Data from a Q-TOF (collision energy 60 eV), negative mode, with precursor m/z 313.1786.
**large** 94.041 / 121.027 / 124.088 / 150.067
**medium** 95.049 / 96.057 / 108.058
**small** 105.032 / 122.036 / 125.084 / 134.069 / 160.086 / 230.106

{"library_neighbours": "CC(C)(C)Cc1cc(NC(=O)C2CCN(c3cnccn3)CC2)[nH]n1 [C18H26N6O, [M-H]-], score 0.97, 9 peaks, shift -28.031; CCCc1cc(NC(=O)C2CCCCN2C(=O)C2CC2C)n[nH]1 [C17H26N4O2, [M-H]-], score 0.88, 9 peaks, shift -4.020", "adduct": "[M-H]-", "formula": "C16H22N6O", "smiles": "CCCc1cc(NC(=O)C2CCN(c3cnccn3)CC2)n[nH]1"}
